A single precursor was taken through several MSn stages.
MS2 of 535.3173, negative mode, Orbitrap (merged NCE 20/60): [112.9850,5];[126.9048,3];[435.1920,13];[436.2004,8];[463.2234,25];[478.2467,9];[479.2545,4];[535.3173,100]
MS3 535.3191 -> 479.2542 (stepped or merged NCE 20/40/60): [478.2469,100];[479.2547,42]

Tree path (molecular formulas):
C33H39N6O- -(C4H8)-> C29H31N6O-
Adduct: [M-H]-
Formula: C33H40N6O
Class: Organoheterocyclic compounds > Benzimidazoles > Phenylbenzimidazoles
Smiles: CN1CCN(c2ccc3nc(-c4ccc5nc(-c6cc(C(C)(C)C)c(O)c(C(C)(C)C)c6)[nH]c5c4)[nH]c3c2)CC1
